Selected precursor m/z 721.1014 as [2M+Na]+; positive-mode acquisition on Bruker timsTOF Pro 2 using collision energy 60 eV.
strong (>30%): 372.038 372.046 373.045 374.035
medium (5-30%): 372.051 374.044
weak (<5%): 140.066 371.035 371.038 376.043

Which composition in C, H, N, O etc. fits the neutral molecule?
C14H17ClFNO4S
Candidate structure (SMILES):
Fc1c(Cl)cccc1S(=O)(=O)N1CCCC(C(=O)OCC)C1
